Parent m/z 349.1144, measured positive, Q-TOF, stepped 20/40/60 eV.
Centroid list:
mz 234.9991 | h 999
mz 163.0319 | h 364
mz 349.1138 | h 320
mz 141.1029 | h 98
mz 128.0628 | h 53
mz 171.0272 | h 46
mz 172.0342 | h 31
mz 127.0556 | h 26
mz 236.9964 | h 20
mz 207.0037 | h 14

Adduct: [M+H]+
Formula: C18H21ClN2OS
Smiles: CNCC1CCN(C(=O)c2cc(C)c(-c3cccc(Cl)c3)s2)C1
Name: ({1-[5-(3-chlorophenyl)-4-methylthiophene-2-carbonyl]pyrrolidin-3-yl}methyl)(methyl)amine
